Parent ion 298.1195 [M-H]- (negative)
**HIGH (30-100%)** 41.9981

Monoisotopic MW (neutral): 299.1270. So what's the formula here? C16H17N3O3. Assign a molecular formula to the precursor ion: C16H16N3O3-. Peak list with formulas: 41.9981 CNO-. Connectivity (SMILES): Cc1cc(C(=O)NCC(Cc2ccccc2)C(=O)O)ncn1. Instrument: Orbitrap ID-X. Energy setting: NCE 60%.
